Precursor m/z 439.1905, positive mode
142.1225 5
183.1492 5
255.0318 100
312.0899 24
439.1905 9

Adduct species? [M+H]+. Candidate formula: C24H27ClN4O2. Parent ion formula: C24H28ClN4O2+. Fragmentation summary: 312.0899 C17H15ClN3O+; 255.0318 C14H8ClN2O+; 183.1492 C10H19N2O+; 142.1225 C8H16NO+. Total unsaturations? 13. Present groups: amide; tertiary amine; benzene ring; imidazole; aryl chloride. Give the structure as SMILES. O=C(c1ccc2ncn(-c3ccc(Cl)cc3)c2c1)N1CCCN(CC2CCCO2)CC1. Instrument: Orbitrap ID-X. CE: 30% (normalized).
